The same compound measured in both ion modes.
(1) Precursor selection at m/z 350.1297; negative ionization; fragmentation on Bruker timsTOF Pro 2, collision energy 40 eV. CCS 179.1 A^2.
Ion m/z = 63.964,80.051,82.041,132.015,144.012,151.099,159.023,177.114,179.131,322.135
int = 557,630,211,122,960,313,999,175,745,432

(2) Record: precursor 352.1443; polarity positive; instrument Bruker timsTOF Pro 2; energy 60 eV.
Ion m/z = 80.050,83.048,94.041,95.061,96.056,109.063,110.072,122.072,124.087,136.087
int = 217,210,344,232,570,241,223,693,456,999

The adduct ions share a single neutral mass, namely 351.1370 from 350.1297 as [M-H]-, 351.1370 from 352.1443 as [M+H]+.
{"formula": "C15H21N5O3S", "fragments": "from the [M-H]- precursor, 179.131 C9H15N4-, 159.023 C5H7N2O2S-, 144.012 C5H6NO2S-, 80.051 C5H6N-, 63.964 O2S-", "smiles": "O=S(=O)(CC1(C#N)CC1)NC1CCCN(c2ccnn2CC)C1=O"}
